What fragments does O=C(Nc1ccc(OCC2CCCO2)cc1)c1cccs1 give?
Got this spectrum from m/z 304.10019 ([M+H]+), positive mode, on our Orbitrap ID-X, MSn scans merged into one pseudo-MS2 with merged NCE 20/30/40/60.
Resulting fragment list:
high, above 30% of base peak: 43.01767, 67.05388, 85.06450, 110.98965, 220.04265, 304.10037 | mid, 5-30%: 57.06960, 108.04415
